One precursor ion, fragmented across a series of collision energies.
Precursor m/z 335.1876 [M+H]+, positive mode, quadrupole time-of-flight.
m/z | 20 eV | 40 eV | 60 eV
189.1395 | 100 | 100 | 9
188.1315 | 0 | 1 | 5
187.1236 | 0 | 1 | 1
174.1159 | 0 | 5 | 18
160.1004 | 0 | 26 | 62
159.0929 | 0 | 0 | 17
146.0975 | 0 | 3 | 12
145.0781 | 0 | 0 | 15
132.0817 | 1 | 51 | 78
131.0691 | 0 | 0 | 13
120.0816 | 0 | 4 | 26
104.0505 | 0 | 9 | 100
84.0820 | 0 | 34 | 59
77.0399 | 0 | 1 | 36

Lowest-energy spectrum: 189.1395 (C12H17N2+) on top. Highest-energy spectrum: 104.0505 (C7H6N+) on top.
Label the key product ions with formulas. 189.1395 C12H17N2+, 174.1159 C11H14N2+, 160.1004 C10H12N2+, 159.0929 C10H11N2+, 146.0975 C10H12N+, 145.0781 C9H9N2+, 132.0817 C9H10N+, 120.0816 C8H10N+
What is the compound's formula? C20H22N4O
Structural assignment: CC(c1nc(-c2ccccc2)no1)N1CCN(c2ccccc2)CC1
Give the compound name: 1-phenyl-4-[1-(3-phenyl-1,2,4-oxadiazol-5-yl)ethyl]piperazine
